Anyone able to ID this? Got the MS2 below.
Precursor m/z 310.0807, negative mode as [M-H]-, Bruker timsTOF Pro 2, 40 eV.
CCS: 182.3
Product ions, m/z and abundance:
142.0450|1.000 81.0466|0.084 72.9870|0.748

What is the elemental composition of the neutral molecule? C12H17N5OS2
Can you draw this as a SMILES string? CCCc1nnc(NC(=O)NCc2nc(C)c(C)s2)s1
